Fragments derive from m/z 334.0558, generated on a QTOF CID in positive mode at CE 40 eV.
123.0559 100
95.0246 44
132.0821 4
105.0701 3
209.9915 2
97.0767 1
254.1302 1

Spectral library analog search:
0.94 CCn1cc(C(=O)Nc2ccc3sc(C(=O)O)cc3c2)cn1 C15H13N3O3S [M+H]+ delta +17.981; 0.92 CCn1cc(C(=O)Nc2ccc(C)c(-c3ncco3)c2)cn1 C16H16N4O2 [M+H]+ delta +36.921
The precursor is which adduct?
[M+H]+
What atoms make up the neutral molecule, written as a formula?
C15H16BrN3O
Assign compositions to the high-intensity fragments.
132.0821 C9H10N+, 123.0559 C6H7N2O+, 95.0246 C4H3N2O+
Output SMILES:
CCn1cc(C(=O)Nc2cc3c(cc2Br)CCC3)cn1
